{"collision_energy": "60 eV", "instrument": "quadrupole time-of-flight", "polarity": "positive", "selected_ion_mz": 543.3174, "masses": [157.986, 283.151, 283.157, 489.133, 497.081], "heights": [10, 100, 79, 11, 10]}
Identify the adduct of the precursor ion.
[2M+Na]+
State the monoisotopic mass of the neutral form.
260.1637
Predicted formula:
C14H20N4O
Note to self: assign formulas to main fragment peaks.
283.151 C14H20N4NaO+
